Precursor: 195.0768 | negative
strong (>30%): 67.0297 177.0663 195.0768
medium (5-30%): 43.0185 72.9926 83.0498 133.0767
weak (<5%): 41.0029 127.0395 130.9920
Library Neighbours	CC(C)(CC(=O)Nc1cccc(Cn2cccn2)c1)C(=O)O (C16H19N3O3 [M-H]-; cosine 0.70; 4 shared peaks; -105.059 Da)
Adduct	[M-H]-
Neutral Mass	196.0848
Formula	C9H12N2O3
Smiles	O=C(O)C1CCC(Cn2ccnc2)O1
Instrument	Orbitrap ID-X
Collision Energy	stepped or merged NCE 20/30/60
